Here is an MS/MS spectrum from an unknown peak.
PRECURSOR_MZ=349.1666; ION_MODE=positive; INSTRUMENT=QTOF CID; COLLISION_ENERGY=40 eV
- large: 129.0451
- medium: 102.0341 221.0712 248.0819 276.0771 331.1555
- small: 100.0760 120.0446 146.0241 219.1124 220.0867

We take [M+H]+, so the intact neutral weighs 349.1666 - 1.0073 = 348.1593 Da.
At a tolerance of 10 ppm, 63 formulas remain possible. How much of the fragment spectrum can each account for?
C20H20N4O2 +2.0 ppm, 100%
C15H21ClN8 +4.5 ppm, 93%
C13H17FN10O +6.4 ppm, 84%
Flag: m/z 331.1555 has no C15H21ClN8-derived formula; C20H20N4O2 gives C20H19N4O+.
Final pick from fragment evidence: C20H20N4O2, at +2.0 ppm, RDBE 13.
MS2 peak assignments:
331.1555 C20H19N4O+, loss of water (H2O)
276.0771 C16H10N3O2+, loss of diethylamine (C4H11N)
248.0819 C15H10N3O+, loss of C5H11NO
146.0241 C8H4NO2+, loss of C12H17N3
129.0451 C8H5N2+, loss of C12H16N2O2
102.0341 C7H4N+, loss of C13H17N3O2
Fragment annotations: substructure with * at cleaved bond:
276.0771 *C(=O)c1cccc(NC(=O)c2cnc3ccccc3n2)c1
248.0819 *c1cccc(NC(=O)c2cnc3ccccc3n2)c1
146.0241 *C(=O)Nc1cccc(C(*)=O)c1
129.0451 *c1cnc2ccccc2n1
Taken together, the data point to N-[3-(diethylcarbamoyl)phenyl]quinoxaline-2-carboxamide (C20H20N4O2; CCN(CC)C(=O)c1cccc(NC(=O)c2cnc3ccccc3n2)c1).
